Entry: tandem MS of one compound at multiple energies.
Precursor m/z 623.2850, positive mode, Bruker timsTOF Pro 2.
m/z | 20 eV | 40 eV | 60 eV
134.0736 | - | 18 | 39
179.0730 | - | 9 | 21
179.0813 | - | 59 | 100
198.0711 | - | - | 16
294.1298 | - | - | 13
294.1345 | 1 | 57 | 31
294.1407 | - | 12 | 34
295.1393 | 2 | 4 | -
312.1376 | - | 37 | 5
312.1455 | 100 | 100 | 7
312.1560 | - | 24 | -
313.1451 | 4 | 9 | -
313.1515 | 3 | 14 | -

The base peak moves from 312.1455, C16H18N5O2+, at the lowest energy to 179.0813, C9H11N2O2+, at the highest.
Adduct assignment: [2M+H]+
Formula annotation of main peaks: 312.1455 C16H18N5O2+; 294.1345 C16H16N5O+; 179.0813 C9H11N2O2+
Neutral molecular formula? C16H17N5O2
Structure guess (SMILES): CCc1n[nH]c(=O)c(C(=O)Nc2ccc3[nH]ncc3c2)c1CC
